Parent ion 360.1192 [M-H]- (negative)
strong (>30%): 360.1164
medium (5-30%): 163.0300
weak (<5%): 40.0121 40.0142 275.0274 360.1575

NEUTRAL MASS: 361.1260
FORMULA: C18H20FN3O2S
RDBE: 10
SMILES: O=C(CCc1csc(NC(=O)c2ccc(F)cc2)n1)NC1CCCC1
INSTRUMENT: Orbitrap ID-X
COLLISION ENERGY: NCE 20%
